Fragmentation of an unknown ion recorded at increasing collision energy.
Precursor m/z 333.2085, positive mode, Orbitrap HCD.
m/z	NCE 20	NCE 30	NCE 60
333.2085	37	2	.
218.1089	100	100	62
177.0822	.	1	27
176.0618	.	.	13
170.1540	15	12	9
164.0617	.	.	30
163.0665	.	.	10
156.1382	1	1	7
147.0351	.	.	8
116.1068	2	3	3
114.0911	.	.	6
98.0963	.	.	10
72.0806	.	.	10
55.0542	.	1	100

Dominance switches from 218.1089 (C12H13FN3+) to 55.0542 (C4H7+) across the collision energy range.
adduct: [M+H]+
formula: C18H25FN4O
smiles: C1C(C)OC(C)CN1C(C)(C)CNc1ncnc2ccc(F)cc12
